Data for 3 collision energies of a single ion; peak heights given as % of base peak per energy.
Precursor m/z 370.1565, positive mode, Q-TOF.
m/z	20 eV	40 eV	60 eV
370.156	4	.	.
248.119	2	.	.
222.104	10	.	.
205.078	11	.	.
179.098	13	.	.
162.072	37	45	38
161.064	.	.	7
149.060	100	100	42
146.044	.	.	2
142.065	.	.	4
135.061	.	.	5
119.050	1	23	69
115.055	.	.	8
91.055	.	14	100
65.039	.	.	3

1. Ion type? [M+H]+
2. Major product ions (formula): 222.104 C11H13FN3O+, 205.078 C11H10FN2O+, 179.098 C10H12FN2+, 162.072 C10H9FN+, 119.050 C8H7O+, 91.055 C7H7+
3. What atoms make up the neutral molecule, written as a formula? C20H20FN3O3
4. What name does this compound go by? 1-[1-(1,3-dioxaindan-5-yl)ethyl]-3-[2-(5-fluoro-1H-indol-3-yl)ethyl]urea
5. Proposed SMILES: CC(NC(=O)NCCc1c[nH]c2ccc(F)cc12)c1ccc2c(c1)OCO2
